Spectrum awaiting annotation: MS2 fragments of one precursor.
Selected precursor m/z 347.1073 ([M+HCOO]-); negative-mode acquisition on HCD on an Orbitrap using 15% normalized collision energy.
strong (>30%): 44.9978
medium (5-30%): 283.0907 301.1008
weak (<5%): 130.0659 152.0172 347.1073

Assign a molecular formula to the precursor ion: C17H19N2O4S-. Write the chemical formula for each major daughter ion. 301.1008 C16H17N2O2S-; 283.0907 C16H15N2OS-; 130.0659 C9H8N-. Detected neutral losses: CH2O2 (formic acid from the adduct) to 301.1008. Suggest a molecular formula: C16H18N2O2S. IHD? 9. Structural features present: alcohol, urea, benzene ring, thiophene. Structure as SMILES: Cc1ccc(CNC(=O)NC2c3ccccc3CC2O)s1.
